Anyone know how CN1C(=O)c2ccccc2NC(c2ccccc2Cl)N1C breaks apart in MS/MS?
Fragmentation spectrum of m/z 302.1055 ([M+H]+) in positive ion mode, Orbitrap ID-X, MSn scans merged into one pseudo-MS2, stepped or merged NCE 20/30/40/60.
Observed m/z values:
51.0229:11
77.0385:26 (C6H5+)
95.0490:16
152.0619:17
183.0683:33 (C9H12ClN2+)
242.0366:100 (C14H9ClNO+)
302.1052:22 (C16H17ClN3O+)
